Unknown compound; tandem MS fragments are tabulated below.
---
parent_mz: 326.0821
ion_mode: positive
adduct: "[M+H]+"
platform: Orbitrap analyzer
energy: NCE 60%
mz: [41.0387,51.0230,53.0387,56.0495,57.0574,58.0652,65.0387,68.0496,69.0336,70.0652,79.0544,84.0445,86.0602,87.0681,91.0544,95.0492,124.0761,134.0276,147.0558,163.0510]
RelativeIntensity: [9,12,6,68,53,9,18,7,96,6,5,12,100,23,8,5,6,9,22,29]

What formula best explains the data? C13H15N3O5S. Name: 4-{[5-(5-CYCLOPROPYL-1,3,4-OXADIAZOL-2-YL)FURAN-2-YL]SULFONYL}MORPHOLINE. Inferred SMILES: O=S(=O)(c1ccc(-c2nnc(C3CC3)o2)o1)N1CCOCC1.
